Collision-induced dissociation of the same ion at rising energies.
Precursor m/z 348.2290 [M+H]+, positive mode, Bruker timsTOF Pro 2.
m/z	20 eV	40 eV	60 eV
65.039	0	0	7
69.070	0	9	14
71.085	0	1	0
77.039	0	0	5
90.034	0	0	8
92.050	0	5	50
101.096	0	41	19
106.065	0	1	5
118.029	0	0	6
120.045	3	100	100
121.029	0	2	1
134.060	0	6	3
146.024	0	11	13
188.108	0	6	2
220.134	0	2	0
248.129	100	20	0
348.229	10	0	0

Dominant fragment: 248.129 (C14H18NO3+) at low energy, 120.045 (C7H6NO+) at high energy.
FRAGMENTS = 248.129 C14H18NO3+; 146.024 C8H4NO2+; 120.045 C7H6NO+; 101.096 C6H13O+; 92.050 C6H6N+; 69.070 C5H9+
FORMULA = C19H29N3O3
SMILES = CCC(C)C(OC)C(=O)Nc1ccc(C(=O)N2CCN(C)CC2)cc1
